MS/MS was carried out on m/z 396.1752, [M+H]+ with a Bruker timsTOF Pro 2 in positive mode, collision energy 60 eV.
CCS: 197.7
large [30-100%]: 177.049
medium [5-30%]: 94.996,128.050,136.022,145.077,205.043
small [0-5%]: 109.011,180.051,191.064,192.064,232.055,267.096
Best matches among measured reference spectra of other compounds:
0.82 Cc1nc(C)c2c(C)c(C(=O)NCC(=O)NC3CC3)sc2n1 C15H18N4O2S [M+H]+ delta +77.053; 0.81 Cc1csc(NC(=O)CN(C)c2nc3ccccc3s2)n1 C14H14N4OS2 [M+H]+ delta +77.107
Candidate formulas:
C22H25N3O2S (+3.0 ppm), C12H29ClF2N5O3P (+3.7 ppm), C15H27F5NO3P (+7.7 ppm); 99 CHNOPSFCl formulas within 10 ppm
Neutral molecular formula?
C22H25N3O2S
Which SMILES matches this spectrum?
Cc1nc(C)c2c(C)c(C(=O)N3CC(c4ccccc4)OCC3(C)C)sc2n1
